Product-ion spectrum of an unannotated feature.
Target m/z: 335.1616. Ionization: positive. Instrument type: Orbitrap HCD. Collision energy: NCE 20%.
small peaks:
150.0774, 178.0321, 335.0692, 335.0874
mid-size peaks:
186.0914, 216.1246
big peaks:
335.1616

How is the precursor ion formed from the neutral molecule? [M+H]+
Neutral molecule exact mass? 334.1542
Precursor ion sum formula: C18H19N6O+
Give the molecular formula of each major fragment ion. 216.1246 C11H14N5+, 186.0914 C12H12NO+, 150.0774 C6H8N5+
Chemical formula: C18H18N6O
From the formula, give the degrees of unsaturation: 13
Structure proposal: Cc1nnc2c(N3CCCC(c4nc5ccccc5o4)C3)nccn12
